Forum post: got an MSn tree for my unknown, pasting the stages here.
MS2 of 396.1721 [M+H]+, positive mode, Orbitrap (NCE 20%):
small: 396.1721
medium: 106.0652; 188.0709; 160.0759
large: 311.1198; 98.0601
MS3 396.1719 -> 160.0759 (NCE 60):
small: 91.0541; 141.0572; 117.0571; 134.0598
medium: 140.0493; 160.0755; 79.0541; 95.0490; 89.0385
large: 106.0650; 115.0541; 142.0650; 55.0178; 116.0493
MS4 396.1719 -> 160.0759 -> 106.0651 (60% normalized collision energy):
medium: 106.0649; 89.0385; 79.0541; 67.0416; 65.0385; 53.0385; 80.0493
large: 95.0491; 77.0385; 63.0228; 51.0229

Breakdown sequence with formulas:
C22H23FN3O3+ -(C12H13FN2O2)-> C10H10NO+ -(C3H2O)-> C7H8N+
1. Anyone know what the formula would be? C22H22FN3O3
2. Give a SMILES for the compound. O=C(Nc1ccc(CN2CCCC2=O)cc1)C1CC(=O)N(c2ccccc2F)C1
